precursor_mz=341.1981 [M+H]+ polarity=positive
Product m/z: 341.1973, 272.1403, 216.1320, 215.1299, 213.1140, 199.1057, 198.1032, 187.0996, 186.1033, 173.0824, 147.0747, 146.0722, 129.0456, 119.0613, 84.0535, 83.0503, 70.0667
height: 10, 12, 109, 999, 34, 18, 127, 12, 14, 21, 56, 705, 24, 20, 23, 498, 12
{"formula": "C19H24N4O2", "fragments": "215.1299 C12H15N4+, 213.1140 C12H13N4+, 198.1032 C12H12N3+, 146.0722 C8H8N3+, 83.0503 C5H7O+", "smiles": "O=C(CC1CCOCC1)Nc1nc2ccccc2nc1N1CCCC1", "name": "2-(oxan-4-yl)-N-[3-(pyrrolidin-1-yl)quinoxalin-2-yl]acetamide", "instrument": "Bruker timsTOF Pro 2", "collision_energy": "40 eV", "ccs": "188.1"}
